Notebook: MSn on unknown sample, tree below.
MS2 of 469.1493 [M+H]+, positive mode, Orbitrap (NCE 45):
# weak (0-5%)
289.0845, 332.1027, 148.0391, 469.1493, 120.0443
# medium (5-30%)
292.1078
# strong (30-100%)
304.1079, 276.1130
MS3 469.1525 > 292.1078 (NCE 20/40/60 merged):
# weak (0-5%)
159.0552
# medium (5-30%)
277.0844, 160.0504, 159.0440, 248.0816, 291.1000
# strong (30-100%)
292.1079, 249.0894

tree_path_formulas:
C26H21N4O5+ -(C9H7NO3)-> C17H14N3O2+
Elemental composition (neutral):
C26H20N4O5
Elucidated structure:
c1(-c2cc(=O)n3c4ccccc4n(CC(=O)Nc4ccc5c(c4)OCO5)c3n2)ccc(OC)cc1
